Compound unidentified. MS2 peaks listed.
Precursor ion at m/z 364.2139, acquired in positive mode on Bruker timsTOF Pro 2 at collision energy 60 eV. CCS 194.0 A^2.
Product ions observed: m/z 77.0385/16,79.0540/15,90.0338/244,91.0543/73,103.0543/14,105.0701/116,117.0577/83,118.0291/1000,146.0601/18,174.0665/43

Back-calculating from [M+H]+, 364.2139 - 1.0073 yields a neutral mass of 363.2066 Da.
formula_candidates=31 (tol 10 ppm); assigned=C21H25N5O; error=+2.0 ppm; rdbe=12
Fragment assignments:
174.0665 C9H8N3O+, loss of C12H18N2
117.0577 C8H7N+, loss of C13H19N4O
105.0701 C8H9+, loss of C13H17N5O
91.0543 C7H7+, loss of C14H19N5O; benzyl/tropylium
Structural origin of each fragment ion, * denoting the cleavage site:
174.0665 *C(=O)c1ccc2c(c1)nnn2CC
117.0577 *Cc1ccccc1CN*
105.0701 *Cc1ccccc1C*
What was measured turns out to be CCn1nnc2cc(C(=O)NCc3ccccc3CN3CCCC3)ccc21, i.e. C21H25N5O.
